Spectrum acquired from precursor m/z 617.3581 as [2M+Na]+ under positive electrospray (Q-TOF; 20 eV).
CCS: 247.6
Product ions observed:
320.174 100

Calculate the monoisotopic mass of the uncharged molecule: 297.1841. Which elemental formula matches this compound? C18H23N3O.
